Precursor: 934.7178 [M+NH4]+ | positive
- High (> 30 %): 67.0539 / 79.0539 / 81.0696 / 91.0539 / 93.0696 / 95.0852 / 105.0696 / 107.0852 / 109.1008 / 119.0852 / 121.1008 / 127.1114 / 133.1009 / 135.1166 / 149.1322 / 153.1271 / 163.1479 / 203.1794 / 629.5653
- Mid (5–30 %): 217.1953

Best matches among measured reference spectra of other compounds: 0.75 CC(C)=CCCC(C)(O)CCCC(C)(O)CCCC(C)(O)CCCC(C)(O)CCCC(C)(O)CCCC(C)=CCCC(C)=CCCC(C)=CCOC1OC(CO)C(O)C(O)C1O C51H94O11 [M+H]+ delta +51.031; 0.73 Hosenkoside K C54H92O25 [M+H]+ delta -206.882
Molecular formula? C51H96O13
To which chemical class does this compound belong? Polyterpenoids
Deduced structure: CC(C)=CCCC(C)(O)CCCC(C)(O)CCCC(C)(O)CCCC(C)(O)CCCC(C)(O)CCCC(C)(O)C(O)CCC(C)=CCCC(C)=CCOC1OC(CO)C(O)C(O)C1O
Instrument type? Orbitrap ID-X
CE: merged NCE 15/20/60
